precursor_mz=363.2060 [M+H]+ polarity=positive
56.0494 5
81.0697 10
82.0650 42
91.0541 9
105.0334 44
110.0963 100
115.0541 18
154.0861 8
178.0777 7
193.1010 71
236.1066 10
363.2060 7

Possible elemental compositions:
C15H30N4O4S (-0.1 ppm), C15H27F5N2O2 (-1.5 ppm), C23H26N2O2 (-1.9 ppm), C16H31F4O2P (-2.9 ppm), C16H31N2O5P (+4.6 ppm); 21 CHNOPSFCl formulas within 5 ppm
Formula:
C23H26N2O2
Peak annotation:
193.1010 C15H13+; 110.0963 C7H12N+; 82.0650 C5H8N+
Diagnostic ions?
91.0541 = benzyl/tropylium
Which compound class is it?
Tetrahydroisoquinolines / 1-phenyltetrahydroisoquinolines
Which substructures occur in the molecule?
tertiary amine, carbamate, benzene ring, piperidine
Name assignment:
Solifenacin
Connectivity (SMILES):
O=C(OC1CN2CCC1CC2)N1CCc2ccccc2C1c1ccccc1
MS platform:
Orbitrap ID-X
CE:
NCE 45%
